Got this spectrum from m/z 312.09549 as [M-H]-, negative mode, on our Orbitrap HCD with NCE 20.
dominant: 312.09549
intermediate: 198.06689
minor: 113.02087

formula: C17H13F2N3O
precursor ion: C17H12F2N3O-
rdbe: 12
groups: amide, benzene ring, imidazole, aryl fluoride
name: 3,4-DIFLUORO-N-{[4-(1H-IMIDAZOL-1-YL)PHENYL]METHYL}BENZAMIDE
smiles: O=C(NCc1ccc(-n2ccnc2)cc1)c1ccc(F)c(F)c1
